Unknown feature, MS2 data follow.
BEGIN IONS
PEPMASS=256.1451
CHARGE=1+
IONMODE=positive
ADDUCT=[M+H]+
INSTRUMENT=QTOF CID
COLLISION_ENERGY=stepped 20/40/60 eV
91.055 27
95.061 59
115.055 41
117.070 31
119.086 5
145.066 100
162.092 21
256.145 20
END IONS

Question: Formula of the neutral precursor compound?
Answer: C15H17N3O
Question: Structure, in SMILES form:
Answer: CC(NC(=O)c1ccc2c(c1)CCC2)c1ncc[nH]1
